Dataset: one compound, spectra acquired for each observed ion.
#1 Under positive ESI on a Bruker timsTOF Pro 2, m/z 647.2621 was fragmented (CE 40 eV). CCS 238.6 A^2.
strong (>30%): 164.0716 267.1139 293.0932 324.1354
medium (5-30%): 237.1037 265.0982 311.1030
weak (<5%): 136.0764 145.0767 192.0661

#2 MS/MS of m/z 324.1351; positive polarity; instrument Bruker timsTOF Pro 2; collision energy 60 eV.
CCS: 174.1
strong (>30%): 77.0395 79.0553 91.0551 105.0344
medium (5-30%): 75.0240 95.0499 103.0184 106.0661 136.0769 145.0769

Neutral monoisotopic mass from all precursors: 323.1274 from 647.2621 as [2M+H]+, 323.1278 from 324.1351 as [M+H]+.
Which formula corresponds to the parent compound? C18H17N3O3
Identify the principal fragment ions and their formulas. from the [2M+H]+ precursor, 324.1354 C18H18N3O3+, 293.0932 C17H13N2O3+, 267.1139 C16H15N2O2+, 265.0982 C16H13N2O2+, 164.0716 C9H10NO2+
Structure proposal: c1(C)cccc(-c2noc(COc3cccc(C(=O)NC)c3)n2)c1
